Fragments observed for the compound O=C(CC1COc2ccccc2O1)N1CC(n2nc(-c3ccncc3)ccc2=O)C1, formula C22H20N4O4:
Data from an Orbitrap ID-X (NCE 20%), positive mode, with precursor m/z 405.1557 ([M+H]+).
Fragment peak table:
M/Z RelativeIntensity assignment
405.156 100 C22H21N4O4+
232.097 23 C13H14NO3+
230.092 23
229.108 11 C12H13N4O+
212.082 7 C12H10N3O+
174.066 6 C9H8N3O+
